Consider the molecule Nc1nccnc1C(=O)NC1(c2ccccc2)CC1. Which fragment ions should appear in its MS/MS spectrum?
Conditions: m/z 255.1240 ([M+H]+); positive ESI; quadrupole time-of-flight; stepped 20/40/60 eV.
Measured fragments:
strong (>30%): 94.040 110.072 115.055 117.070 134.097 255.125
medium (5-30%): 67.029 83.061 91.055 96.056 122.035 168.070 210.103 220.087 237.114 238.100
Ion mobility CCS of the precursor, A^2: 166.7
